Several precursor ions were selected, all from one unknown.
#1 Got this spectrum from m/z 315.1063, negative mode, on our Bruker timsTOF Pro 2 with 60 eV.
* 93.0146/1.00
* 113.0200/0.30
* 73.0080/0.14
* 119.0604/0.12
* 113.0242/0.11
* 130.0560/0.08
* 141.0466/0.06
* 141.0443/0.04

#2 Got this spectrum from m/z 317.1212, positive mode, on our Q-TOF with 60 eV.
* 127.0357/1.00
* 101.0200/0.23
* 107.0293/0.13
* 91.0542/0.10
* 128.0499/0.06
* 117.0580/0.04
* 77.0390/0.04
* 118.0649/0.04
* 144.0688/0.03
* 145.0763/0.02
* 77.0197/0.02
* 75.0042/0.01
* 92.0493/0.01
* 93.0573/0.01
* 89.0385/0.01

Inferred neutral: 316.1136 from 315.1063 as [M-H]-; 316.1139 from 317.1212 as [M+H]+
formula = C16H14F2N4O
fragments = from the [M+H]+ precursor, 127.0357 C7H5F2+, 107.0293 C7H4F+, 91.0542 C7H7+, 77.0390 C6H5+
name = [1-(4-{[(3,4-difluorophenyl)methyl]amino}phenyl)-1H-1,2,3-triazol-4-yl]methanol
smiles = OCc1cn(-c2ccc(NCc3ccc(F)c(F)c3)cc2)nn1
